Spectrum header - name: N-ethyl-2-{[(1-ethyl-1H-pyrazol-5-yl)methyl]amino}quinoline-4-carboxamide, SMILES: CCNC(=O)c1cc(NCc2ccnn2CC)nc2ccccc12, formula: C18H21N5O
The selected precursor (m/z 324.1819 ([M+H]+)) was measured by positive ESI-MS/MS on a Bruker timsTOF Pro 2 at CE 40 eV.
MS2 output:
abundant (30-100%): 228.1142 [C13H14N3O+] 109.0769 [C6H9N2+] 81.0457 [C4H5N2+]. low abundance (0-5%): 199.0871 [C12H11N2O+] 183.0563 [C11H7N2O+] 128.0504 [C9H6N+] 97.0771 [C5H9N2+].
CCS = 180.9
